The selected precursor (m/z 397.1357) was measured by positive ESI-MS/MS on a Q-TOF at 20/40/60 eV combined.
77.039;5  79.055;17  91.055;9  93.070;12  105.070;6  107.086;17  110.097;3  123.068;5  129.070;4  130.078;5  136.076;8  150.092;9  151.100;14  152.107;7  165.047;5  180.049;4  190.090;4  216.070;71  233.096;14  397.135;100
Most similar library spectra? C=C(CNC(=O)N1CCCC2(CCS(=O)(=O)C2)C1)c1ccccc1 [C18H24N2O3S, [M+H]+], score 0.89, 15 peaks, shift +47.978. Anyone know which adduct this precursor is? [M+H]+. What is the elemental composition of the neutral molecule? C19H25ClN2O3S. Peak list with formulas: 216.070 C9H14NO3S+; 107.086 C8H11+; 93.070 C7H9+; 91.055 C7H7+; 79.055 C6H7+. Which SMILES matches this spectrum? O=C(NCC1(c2cccc(Cl)c2)CC1)N1CCCC2(CCS(=O)(=O)C2)C1. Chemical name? N-{[1-(3-chlorophenyl)cyclopropyl]methyl}-2,2-dioxo-2lambda6-thia-7-azaspiro[4.5]decane-7-carboxamide.
